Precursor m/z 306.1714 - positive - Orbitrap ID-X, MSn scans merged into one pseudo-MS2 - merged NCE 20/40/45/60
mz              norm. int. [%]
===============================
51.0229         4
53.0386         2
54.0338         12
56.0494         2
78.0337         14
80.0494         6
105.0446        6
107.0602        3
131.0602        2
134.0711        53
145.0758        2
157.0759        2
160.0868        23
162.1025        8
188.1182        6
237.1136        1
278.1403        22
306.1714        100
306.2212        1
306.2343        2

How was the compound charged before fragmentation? [M+H]+
Molecular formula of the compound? C18H19N5
Neutral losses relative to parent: C2H4 (ethylene) to 278.1403
What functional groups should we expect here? benzene ring, imidazole, pyrimidine
Structure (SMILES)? c1ccc2c(c1)ncn2C1CN(c2cc(C3CCC3)ncn2)C1
